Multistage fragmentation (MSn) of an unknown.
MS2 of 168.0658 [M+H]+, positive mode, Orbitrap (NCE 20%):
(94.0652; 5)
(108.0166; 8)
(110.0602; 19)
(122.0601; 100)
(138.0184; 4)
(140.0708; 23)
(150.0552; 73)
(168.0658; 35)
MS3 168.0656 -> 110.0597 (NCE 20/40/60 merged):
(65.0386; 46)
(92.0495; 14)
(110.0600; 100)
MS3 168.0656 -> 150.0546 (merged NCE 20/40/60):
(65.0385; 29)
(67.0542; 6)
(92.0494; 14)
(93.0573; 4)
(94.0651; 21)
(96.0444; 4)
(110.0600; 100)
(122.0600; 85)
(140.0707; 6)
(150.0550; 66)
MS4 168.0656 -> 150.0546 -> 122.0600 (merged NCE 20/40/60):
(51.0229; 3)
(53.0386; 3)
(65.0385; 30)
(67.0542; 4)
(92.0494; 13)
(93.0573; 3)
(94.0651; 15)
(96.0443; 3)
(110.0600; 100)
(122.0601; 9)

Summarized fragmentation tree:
C8H10NO3+ -(C2H2O2)-> C6H8NO+
C8H10NO3+ -(H2O)-> C8H8NO2+ -(CO)-> C7H8NO+
1. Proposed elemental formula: C8H9NO3
2. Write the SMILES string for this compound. Cc1cccn(CC(=O)O)c1=O
